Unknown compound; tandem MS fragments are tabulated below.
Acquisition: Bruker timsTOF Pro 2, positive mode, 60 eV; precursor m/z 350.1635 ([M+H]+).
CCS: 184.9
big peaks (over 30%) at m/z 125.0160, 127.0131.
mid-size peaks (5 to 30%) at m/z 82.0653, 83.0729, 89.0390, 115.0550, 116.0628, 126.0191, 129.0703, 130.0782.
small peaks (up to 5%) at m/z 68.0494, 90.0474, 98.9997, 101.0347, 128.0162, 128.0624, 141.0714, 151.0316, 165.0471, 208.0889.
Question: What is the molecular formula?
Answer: C18H24ClN3O2
Question: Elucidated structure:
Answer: C(C)(C)OCc1noc(CN2CCCCC2c2ccc(Cl)cc2)n1
